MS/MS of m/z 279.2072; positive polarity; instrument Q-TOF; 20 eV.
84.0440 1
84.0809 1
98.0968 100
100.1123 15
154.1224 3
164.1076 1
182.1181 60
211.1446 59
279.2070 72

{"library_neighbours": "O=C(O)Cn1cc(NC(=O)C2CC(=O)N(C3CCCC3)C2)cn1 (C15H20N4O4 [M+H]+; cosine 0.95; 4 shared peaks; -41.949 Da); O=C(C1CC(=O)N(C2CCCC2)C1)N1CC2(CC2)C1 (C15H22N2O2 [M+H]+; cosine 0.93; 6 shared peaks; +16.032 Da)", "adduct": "[M+H]+", "neutral_mass": "278.1994", "candidate_formulas": "C16H26N2O2 (+1.8 ppm), C13H27FN2O3 (-2.3 ppm), C15H31ClO2 (-4.8 ppm), C11H27ClN6 (+4.9 ppm), C9H23FN8O (+7.3 ppm); 7 CHNOPSFCl formulas within 10 ppm", "formula": "C16H26N2O2", "groups": "amide; lactam", "smiles": "C=C(C)CN(CC)C(=O)C1CC(=O)N(C2CCCC2)C1"}
